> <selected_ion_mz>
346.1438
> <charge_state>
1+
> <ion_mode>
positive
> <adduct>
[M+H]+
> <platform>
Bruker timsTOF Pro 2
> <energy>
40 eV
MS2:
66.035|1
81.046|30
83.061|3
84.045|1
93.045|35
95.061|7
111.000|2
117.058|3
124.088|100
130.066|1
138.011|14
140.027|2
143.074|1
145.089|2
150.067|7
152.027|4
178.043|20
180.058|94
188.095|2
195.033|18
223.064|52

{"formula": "C17H20ClN5O", "smiles": "CN(Cc1cnccn1)C(=O)NC1CCN(c2ccc(Cl)cc2)C1"}
